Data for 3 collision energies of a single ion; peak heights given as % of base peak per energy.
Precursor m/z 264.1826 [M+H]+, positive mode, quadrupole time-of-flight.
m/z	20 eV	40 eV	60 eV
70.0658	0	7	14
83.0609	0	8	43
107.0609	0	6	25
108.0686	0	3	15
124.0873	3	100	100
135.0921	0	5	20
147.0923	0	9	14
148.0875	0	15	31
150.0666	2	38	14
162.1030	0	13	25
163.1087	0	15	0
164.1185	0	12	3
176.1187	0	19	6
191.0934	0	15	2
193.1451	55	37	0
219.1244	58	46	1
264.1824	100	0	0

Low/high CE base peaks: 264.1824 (C13H22N5O+) / 124.0873 (C6H10N3+).
Q: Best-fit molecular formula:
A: C13H21N5O
Q: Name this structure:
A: 3-[(2,6-dimethylpyrimidin-4-yl)amino]-N-ethylpyrrolidine-1-carboxamide
Q: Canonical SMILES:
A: CCNC(=O)N1CCC(Nc2cc(C)nc(C)n2)C1
